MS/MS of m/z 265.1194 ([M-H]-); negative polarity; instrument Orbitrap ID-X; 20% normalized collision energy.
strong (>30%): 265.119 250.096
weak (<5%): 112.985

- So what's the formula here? C13H18N2O4
- What's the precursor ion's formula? C13H17N2O4-
- Precursor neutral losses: CH3 (a methyl radical) to 250.096
- SMILES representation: c1c(OC)ccc(O)c1C(=O)NCC1CNCCO1
